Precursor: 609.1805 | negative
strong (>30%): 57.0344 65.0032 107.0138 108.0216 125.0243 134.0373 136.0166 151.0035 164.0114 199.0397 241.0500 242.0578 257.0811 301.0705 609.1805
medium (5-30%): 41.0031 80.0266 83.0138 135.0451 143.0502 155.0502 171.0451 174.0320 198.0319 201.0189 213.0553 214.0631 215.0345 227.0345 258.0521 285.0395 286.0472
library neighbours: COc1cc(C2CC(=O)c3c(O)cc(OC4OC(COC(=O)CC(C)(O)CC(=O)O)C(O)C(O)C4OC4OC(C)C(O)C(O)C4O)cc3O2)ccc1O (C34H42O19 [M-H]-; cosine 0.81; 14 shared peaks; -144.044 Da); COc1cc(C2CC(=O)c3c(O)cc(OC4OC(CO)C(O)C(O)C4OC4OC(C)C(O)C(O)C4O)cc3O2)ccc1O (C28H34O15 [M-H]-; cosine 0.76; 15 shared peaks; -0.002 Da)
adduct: [M-H]-
formula: C28H34O15
fragments: 301.0705 C16H13O6-; 242.0578 C14H10O4-; 164.0114 C8H4O4-
class: Flavonoid glycosides
np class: Shikimates and Phenylpropanoids / Flavonoids
smiles: COc1ccc(C2CC(=O)c3c(O)cc(OC4OC(CO)C(O)C(O)C4OC4OC(C)C(O)C(O)C4O)cc3O2)cc1O
name: Neohesperidin
main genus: Citrus
instrument: Orbitrap ID-X, MSn scans merged into one pseudo-MS2
collision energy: NCE 20/40/45/60 merged
